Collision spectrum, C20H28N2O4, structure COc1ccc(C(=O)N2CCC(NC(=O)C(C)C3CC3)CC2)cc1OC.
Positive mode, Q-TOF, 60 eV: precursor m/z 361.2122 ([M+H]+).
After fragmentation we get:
77.039 503
79.055 201
92.026 97
94.042 378
105.034 42
107.013 85
109.066 224
121.029 188
122.037 410
135.045 39
137.061 637
165.056 999
CCS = 193.3
